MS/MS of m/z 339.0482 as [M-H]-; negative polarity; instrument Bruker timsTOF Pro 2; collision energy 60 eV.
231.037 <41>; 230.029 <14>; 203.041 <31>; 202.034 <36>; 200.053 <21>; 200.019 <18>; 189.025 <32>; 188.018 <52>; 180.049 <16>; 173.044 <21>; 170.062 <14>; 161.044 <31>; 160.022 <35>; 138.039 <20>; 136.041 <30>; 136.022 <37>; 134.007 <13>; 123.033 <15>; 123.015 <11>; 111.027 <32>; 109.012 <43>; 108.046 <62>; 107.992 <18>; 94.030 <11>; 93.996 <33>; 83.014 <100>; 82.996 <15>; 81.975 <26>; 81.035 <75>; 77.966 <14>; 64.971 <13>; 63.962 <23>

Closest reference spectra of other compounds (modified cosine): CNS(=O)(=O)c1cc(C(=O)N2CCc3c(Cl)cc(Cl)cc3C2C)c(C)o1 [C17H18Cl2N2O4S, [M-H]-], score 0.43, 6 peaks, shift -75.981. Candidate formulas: C14H16N2O4S2 (+1.0 ppm), C7H13F4N4O5P (-1.4 ppm), C11H20ClF3O2S2 (+2.8 ppm), C14H16F4OS2 (-7.0 ppm), C13H9N8O2P (-9.2 ppm); 119 CHNOPSFCl formulas within 10 ppm. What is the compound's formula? C14H16N2O4S2. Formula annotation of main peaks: 188.018 C10H6NOS-, 108.046 C6H6NO-, 81.035 C5H5O-. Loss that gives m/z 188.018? C4H9NO3S. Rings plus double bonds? 8. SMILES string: CNS(=O)(=O)c1cc(C(=O)N2CCc3sccc3C2)c(C)o1. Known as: N,5-dimethyl-4-{4H,5H,6H,7H-thieno[3,2-c]pyridine-5-carbonyl}furan-2-sulfonamide.
